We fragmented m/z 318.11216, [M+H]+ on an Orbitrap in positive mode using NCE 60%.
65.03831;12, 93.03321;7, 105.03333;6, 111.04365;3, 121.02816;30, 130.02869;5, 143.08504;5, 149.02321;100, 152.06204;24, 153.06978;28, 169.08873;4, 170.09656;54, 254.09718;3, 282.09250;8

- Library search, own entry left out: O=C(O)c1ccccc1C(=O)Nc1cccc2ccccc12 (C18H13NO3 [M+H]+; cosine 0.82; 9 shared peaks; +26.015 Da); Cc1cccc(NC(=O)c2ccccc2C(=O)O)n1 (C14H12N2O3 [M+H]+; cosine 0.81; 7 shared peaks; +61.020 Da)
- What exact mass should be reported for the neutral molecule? 317.1052
- Assigned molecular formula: C20H15NO3
- What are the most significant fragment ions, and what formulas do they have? 170.09656 C12H12N+, 153.06978 C12H9+, 152.06204 C12H8+, 149.02321 C8H5O3+, 121.02816 C7H5O2+
- So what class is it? Benzene and substituted derivatives / Anilides
- What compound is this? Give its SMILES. O=C(O)c1ccccc1C(=O)Nc1ccc(-c2ccccc2)cc1
- Name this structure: Kartogenin
